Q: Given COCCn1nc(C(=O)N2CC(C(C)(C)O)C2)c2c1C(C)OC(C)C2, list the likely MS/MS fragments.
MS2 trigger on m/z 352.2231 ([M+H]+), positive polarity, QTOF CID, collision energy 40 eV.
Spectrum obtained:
+++, 30-100%	237.124 [C12H17N2O3+]
++, 5-30%	135.056 [C7H7N2O+] 179.082 [C9H11N2O2+] 193.098 [C10H13N2O2+]
